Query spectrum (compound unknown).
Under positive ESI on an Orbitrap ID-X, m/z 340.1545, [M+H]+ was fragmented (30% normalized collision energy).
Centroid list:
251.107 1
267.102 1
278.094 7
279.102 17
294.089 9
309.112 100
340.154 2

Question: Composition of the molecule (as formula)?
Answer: C20H21NO4
Question: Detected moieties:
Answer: methoxy; tertiary amine; benzene ring
Question: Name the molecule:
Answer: Crebanine
Question: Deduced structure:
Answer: COc1ccc2c(c1OC)CC1c3c(cc4c(c3-2)OCO4)CCN1C
